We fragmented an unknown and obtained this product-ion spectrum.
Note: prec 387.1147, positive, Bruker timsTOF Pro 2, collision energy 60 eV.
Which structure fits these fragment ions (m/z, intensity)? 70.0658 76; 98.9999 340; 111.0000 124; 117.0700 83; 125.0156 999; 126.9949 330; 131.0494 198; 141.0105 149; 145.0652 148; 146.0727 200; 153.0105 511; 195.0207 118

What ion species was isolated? [M+H]+. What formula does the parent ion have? C17H24ClN2O4S+. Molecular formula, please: C17H23ClN2O4S. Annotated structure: CS(=O)(=O)CC1(CNC(=O)N2CCC(Oc3ccccc3Cl)C2)CC1.
